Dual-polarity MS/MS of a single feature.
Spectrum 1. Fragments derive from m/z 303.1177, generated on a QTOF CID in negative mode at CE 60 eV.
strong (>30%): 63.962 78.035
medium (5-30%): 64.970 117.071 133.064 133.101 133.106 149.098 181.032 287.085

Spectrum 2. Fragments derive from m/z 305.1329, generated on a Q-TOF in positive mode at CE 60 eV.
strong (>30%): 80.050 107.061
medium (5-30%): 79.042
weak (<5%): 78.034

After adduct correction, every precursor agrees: 304.1250 from 303.1177 as [M-H]-, 304.1256 from 305.1329 as [M+H]+.
What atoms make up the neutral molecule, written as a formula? C16H20N2O2S. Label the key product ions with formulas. from the [M-H]- precursor, 287.085 C15H15N2O2S-; 117.071 C9H9-; 78.035 C5H4N-; 64.970 HO2S-; 63.962 O2S-. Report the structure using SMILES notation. S(=O)(=O)(NCc1ccncc1)c1ccc(C(C)(C)C)cc1.
